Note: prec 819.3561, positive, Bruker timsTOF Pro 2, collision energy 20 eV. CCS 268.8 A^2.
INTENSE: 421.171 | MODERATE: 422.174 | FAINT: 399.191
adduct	[2M+Na]+
neutral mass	398.1817
formula	C20H25F3N2O3
rdbe	8
